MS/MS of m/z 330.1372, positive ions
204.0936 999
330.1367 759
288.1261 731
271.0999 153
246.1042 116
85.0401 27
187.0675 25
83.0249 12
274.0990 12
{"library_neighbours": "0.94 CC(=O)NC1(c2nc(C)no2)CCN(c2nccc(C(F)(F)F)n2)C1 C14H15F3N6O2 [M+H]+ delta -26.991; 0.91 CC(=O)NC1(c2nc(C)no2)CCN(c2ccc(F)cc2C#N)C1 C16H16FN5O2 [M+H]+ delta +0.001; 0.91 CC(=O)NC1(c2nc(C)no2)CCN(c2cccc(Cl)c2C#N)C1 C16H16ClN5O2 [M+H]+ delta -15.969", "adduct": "[M+H]+", "candidate_formulas": "C16H16FN5O2 (+3.4 ppm), C10H18F3N5O4 (-3.5 ppm), C11H19N7O3S (+8.9 ppm); 44 CHNOPSFCl formulas within 10 ppm", "formula": "C16H16FN5O2", "neutral_losses": "C2H2O (ketene) to 288.1261", "rdbe": "11", "groups": "amide, aniline nitrogen, nitrile, benzene ring, pyrrolidine, aryl fluoride", "smiles": "CC(=O)NC1(c2nc(C)no2)CCN(c2ccc(C#N)cc2F)C1", "instrument": "Bruker timsTOF Pro 2", "collision_energy": "20 eV"}
